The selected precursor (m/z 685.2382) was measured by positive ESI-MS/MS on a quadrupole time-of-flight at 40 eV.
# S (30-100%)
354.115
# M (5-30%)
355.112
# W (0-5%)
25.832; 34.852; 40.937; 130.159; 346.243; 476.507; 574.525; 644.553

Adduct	[2M+Na]+
Formula	C18H21NO3S
Groups	amide, methoxy, benzene ring, thiophene
Smiles	COc1ccc(-c2cc(C(=O)NC3CCOCC3)sc2C)cc1
